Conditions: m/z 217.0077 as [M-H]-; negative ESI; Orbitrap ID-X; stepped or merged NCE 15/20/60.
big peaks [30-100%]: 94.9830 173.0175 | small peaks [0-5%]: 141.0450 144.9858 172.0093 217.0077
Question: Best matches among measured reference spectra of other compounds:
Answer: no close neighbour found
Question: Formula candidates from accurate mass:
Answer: C10H6N2O2S (-0.1 ppm), C5H9F2O5P (-2.7 ppm), C7H10ClF3S (+2.7 ppm), C7H4F2N2O4 (+4.9 ppm); 11 CHNOPSFCl formulas within 5 ppm
Question: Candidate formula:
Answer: C10H6N2O2S
Question: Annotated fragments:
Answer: 173.0175 C9H5N2S-
Question: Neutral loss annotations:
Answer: CO2 (carbon dioxide) to 173.0175
Question: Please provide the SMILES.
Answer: O=C(O)c1cc2c(nc3ccccn32)s1
